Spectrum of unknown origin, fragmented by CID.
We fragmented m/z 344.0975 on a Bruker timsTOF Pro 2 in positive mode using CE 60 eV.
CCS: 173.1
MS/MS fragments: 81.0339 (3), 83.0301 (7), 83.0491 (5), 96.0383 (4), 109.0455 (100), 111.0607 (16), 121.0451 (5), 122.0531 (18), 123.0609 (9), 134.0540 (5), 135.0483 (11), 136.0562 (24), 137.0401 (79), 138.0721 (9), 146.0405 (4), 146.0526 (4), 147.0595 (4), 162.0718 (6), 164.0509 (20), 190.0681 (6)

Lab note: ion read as [M+H]+, so M = 344.0975 - 1.0073 = 343.0902 Da.
Formula: C15H18FNO5S, +3.6 ppm, RDBE 7 (one of 80 candidates at 10 ppm).
MS2 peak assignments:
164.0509 C9H7FNO+, loss of C6H12O4S
137.0401 C8H6FO+, loss of C7H13NO4S
136.0562 C8H7FN+, loss of C7H12O5S
122.0531 C8H7F+, loss of C7H12NO5S
109.0455 C7H6F+, loss of C8H13NO5S; fluorobenzyl
Observed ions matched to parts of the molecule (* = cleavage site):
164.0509 *Cc1ccc(F)cc1CNC(*)=O
136.0562 *Cc1ccc(F)cc1CN*
122.0531 *Cc1ccc(F)cc1C*
Candidate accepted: CS(=O)(=O)Cc1ccc(F)cc1CNC(=O)C1(C(=O)O)CCC1, C15H18FNO5S.
